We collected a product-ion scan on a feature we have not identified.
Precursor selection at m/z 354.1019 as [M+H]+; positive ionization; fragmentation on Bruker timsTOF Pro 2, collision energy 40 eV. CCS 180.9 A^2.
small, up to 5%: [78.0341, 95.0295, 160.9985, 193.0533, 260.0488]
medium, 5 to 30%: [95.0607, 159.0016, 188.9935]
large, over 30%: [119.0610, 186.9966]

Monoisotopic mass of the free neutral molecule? 353.0942. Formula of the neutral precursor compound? C16H17ClFN3O3. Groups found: amide, methoxy, benzene ring, pyrrolidine, imidazole, aryl fluoride, aryl chloride. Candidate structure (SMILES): O(C)C1CC(c2ncc[nH]2)N(C(=O)c2cc(OC)cc(Cl)c2F)C1. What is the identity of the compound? 2-[(4R)-1-(3-chloro-2-fluoro-5-methoxybenzoyl)-4-methoxypyrrolidin-2-yl]-1H-imidazole.
